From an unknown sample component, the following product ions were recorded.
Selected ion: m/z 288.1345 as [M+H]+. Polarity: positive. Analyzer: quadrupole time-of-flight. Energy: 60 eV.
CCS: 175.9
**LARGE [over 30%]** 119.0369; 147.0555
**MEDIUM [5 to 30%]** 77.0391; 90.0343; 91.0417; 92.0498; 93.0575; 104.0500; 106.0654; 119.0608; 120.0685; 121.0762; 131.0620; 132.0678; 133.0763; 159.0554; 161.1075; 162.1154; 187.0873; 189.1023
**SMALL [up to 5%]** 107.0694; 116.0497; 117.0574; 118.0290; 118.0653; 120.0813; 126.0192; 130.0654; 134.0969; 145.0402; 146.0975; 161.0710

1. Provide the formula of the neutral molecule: C15H17N3O3
2. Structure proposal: O=C(Nc1cccc(N2CCCC2)c1)c1cc(CO)on1
3. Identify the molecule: 5-(hydroxymethyl)-N-[3-(pyrrolidin-1-yl)phenyl]-1,2-oxazole-3-carboxamide
